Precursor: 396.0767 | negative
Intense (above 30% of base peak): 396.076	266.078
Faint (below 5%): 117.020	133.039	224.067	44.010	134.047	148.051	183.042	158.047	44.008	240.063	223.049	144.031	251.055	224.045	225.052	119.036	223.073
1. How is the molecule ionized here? [M-H]-
2. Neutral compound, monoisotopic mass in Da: 397.0854
3. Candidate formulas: C13H18F3N5O2S2 (-3.6 ppm), C18H13ClFN7O (-3.6 ppm), C17H20Cl2F3NO2 (+4.2 ppm); 95 CHNOPSFCl formulas within 5 ppm
4. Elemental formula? C18H13ClFN7O
5. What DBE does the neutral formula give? 15
6. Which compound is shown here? TM-N1324
7. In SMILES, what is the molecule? Cc1nn(-c2ncnc3nc[nH]c23)c2c1C(c1ccc(F)cc1Cl)CC(=O)N2
8. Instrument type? Orbitrap ID-X
9. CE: stepped or merged NCE 20/45/60
